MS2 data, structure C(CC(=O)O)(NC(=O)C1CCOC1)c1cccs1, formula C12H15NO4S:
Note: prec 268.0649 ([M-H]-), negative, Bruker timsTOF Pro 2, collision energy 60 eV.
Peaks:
**dominant [> 30 %]** 114.056 [C5H8NO2-],84.046 [C4H6NO-]
**intermediate [5–30 %]** 110.007 [C5H4NS-],109.012 [C6H5S-],82.996 [C4H3S-]
**minor [≤ 5 %]** 145.053,92.051 [C6H6N-]
